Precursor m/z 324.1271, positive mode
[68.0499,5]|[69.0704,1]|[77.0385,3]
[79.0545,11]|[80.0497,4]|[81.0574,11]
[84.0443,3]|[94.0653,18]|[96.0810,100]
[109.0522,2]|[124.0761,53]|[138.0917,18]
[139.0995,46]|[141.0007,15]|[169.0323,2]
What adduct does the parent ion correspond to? [M+H]+
What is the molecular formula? C16H21NO4S
Annotation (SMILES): CCOc1ccc(S(=O)(=O)Cc2ncc(C(C)(C)C)o2)cc1
Which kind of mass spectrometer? Bruker timsTOF Pro 2
Collision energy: 40 eV
CCS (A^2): 182.0
